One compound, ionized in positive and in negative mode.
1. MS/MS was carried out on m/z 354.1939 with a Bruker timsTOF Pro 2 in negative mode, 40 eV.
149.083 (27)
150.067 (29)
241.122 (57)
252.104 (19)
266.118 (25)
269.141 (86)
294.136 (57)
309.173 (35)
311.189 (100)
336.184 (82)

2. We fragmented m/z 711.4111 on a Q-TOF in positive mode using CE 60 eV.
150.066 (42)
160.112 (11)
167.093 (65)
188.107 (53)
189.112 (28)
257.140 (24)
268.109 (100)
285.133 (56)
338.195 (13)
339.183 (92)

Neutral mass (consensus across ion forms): 355.2012 from 354.1939 as [M-H]-, 355.2019 from 711.4111 as [2M+H]+
1. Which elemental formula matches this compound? C19H25N5O2
2. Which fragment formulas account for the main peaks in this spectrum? from the [2M+H]+ precursor, 339.183 C19H23N4O2+, 268.109 C15H14N3O2+, 188.107 C12H14NO+, 167.093 C7H11N4O+, 150.066 C7H8N3O+
3. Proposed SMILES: C=CCN(C)Cc1ccc(C(=O)Nc2c(C(C)C)n[nH]c2C(N)=O)cc1
